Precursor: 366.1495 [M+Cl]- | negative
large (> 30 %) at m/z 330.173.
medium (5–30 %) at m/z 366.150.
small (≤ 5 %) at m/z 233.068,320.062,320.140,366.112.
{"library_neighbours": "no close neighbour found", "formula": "C17H22FN5O", "smiles": "Cc1nc(C2CCN(CC(=O)NCc3ccc(C)c(F)c3)C2)n[nH]1", "instrument": "Orbitrap ID-X", "collision_energy": "NCE 15%"}
